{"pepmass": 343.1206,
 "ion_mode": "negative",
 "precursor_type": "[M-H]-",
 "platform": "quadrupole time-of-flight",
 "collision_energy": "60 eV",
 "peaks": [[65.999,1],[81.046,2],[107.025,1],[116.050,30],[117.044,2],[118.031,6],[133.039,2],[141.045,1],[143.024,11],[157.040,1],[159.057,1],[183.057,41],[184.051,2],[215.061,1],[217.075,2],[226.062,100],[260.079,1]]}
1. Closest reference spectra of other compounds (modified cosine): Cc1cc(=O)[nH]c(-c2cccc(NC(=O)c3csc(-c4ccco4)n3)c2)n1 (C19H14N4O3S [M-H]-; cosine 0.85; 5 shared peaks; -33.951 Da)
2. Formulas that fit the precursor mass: C12H18ClFN8O (+0.8 ppm), C20H16N4O2 (+1.6 ppm), C11H24N2O8S (+7.4 ppm), C11H23F2N4O2PS (+9.1 ppm), C8H13F5N10 (+9.9 ppm); 75 CHNOPSFCl formulas within 10 ppm
3. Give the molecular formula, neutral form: C20H16N4O2
4. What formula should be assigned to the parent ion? C20H15N4O2-
5. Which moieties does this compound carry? amide; nitrile; benzene ring; pyrimidine
6. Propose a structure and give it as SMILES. Cc1cc(=O)[nH]c(-c2ccc(NC(=O)c3cccc(CC#N)c3)cc2)n1
7. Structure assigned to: 3-(cyanomethyl)-N-[4-(4-methyl-6-oxo-1,6-dihydropyrimidin-2-yl)phenyl]benzamide
